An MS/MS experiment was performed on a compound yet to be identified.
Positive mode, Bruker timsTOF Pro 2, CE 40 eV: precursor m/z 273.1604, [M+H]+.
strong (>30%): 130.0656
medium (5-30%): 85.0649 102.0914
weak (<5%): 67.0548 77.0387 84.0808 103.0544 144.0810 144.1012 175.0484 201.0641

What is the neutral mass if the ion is [M+H]+? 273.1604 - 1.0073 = 272.1531 Da.
There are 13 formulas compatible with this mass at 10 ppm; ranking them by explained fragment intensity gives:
C16H20N2O2 +2.4 ppm, 98%
C7H22FN6O2P +2.0 ppm, 95%
C9H17FN8O +8.0 ppm, 16%
With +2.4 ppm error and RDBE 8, C16H20N2O2 fits the fragments better than the alternatives.
Interpretation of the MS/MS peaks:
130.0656 C9H8N+, loss of C7H13NO2; indolylmethyl (quinolinium)
102.0914 C5H12NO+, loss of C11H9NO
85.0649 C5H9O+, loss of C11H12N2O
Parts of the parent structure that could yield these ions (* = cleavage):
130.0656 *Cc1c[nH]c2ccccc12
102.0914 *NC1CCCOC1
85.0649 *C1CCCOC1
Identity: 3-(1H-indol-3-yl)-N-(oxan-3-yl)propanamide, C16H20N2O2, structure C1CCC(NC(=O)CCc2c[nH]c3ccccc23)CO1.
